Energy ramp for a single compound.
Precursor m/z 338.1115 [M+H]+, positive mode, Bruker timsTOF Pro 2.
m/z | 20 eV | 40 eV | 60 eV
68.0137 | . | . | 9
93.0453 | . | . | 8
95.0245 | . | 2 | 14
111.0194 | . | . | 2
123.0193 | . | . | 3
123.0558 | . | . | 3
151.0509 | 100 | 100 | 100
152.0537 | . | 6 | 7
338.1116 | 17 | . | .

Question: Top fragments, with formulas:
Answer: 151.0509 C7H7N2O2+; 95.0245 C4H3N2O+
Question: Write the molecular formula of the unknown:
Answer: C16H14F3N3O2
Question: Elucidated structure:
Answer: O=C(c1cc2n(n1)CCCO2)N1CCc2c1cccc2C(F)(F)F
Question: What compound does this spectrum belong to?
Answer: 1-{5H,6H,7H-pyrazolo[3,2-b][1,3]oxazine-2-carbonyl}-4-(trifluoromethyl)-2,3-dihydro-1H-indole
